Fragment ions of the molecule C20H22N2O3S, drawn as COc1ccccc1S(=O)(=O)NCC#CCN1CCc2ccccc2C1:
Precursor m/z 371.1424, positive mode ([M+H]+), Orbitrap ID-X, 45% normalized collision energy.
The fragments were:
| m/z | rel. int. |
|---|---|
| 132.081 | 100 |
| 171.011 | 53 |
| 146.097 | 36 |
| 79.054 | 35 |
| 129.070 | 28 |
| 184.112 | 24 |
| 182.097 | 21 |
| 267.080 | 18 |
| 80.049 | 18 |
| 189.022 | 18 |
| 123.044 | 17 |
| 130.065 | 17 |
| 105.070 | 14 |
| 95.049 | 13 |
| 169.089 | 12 |
| 68.049 | 10 |
